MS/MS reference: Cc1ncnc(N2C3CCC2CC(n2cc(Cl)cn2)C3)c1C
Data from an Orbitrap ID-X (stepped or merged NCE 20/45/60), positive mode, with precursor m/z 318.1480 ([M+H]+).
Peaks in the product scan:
67.0539   149 / 91.0539   108 / 93.0695   196 / 124.0865   465 / 136.0866   55 / 174.1025   69 / 216.1496   577 / 222.1058   66
318.1477   999
